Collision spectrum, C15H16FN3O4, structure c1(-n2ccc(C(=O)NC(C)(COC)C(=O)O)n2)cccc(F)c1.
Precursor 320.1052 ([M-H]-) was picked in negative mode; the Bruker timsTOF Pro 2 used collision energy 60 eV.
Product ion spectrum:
major, above 30% of base peak: 110.042
moderate, 5-30%: 90.035	134.041	161.052 [C9H6FN2-]
minor, below 5%: 114.034
Collision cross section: 182.0
